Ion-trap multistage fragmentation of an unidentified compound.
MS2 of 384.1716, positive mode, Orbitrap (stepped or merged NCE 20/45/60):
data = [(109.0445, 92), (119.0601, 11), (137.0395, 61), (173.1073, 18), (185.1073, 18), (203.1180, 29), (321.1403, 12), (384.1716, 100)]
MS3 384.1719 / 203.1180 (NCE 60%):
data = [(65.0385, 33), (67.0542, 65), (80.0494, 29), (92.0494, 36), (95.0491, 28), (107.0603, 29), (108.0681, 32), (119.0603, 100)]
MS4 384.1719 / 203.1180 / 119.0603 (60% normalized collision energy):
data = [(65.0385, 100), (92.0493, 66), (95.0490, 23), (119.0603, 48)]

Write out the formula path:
C21H23FN3O3+, minus C9H8FNO2 gives C12H15N2O+, minus C5H8O gives C7H7N2+
State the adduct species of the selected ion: [M+H]+. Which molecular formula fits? C21H22FN3O3. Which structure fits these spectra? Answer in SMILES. Fc1ccc2c(c1)CC(C(=O)Nc1ccccc1N1CCC(C(N)=O)CC1)O2.
